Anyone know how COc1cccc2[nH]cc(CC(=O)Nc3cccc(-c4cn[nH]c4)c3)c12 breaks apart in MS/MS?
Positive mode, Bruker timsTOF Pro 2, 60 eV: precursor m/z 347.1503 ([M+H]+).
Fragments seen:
#m/z,intensità
130.066,1.00
103.055,0.25
117.057,0.20
160.078,0.19
132.080,0.13
145.053,0.13
77.039,0.10
128.050,0.09
116.050,0.05
133.076,0.04
106.065,0.03
105.070,0.03
147.068,0.02
89.038,0.02
Ion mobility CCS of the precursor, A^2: 189.1
